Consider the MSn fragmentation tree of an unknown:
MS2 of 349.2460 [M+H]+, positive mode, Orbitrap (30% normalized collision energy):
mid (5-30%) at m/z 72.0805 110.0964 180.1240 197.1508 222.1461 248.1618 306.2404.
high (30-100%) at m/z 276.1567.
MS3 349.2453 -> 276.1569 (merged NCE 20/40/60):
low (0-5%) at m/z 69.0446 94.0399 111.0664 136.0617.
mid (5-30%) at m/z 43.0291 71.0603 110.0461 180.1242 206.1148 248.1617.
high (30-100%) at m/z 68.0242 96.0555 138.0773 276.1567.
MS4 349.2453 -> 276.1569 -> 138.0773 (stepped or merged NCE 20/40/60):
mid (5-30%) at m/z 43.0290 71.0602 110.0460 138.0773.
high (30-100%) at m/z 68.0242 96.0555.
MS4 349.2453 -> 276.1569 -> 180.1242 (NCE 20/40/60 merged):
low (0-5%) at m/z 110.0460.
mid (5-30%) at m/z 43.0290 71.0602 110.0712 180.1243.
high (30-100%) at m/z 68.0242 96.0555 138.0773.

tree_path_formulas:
C16H29N8O+ -(C4H11N)-> C12H18N7O+ -(C7H10N2O)-> C5H8N5+
C16H29N8O+ -(C4H11N)-> C12H18N7O+ -(C4H4N2O)-> C8H14N5+
Provide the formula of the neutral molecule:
C16H28N8O
Molecular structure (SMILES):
n1c(NCC)nc(N(C#N)C(C)C(=O)N(CC)CC)nc1NC(C)C
